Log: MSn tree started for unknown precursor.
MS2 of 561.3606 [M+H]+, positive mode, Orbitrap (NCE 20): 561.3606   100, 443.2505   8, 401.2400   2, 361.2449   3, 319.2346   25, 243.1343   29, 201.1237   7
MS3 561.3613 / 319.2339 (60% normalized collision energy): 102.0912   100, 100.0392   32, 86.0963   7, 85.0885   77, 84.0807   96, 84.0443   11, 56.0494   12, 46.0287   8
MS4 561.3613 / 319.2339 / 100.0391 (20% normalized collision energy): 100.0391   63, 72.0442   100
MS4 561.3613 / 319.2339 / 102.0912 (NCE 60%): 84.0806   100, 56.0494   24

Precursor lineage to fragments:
C25H49N6O8+, minus C11H18N2O4 gives C14H31N4O4+, minus C10H25N3O2 gives C4H6NO2+
C25H49N6O8+, minus C11H18N2O4 gives C14H31N4O4+, minus C9H19N3O3 gives C5H12NO+
- Which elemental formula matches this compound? C25H48N6O8
- Molecule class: Organic acids and derivatives > Carboxylic acids and derivatives > Carboxylic acid derivatives
- Suggested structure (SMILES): CC(=O)N(O)CCCCCNC(=O)CCC(=O)N(O)CCCCCNC(=O)CCC(=O)N(O)CCCCCN
- So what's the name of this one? deferoxamine
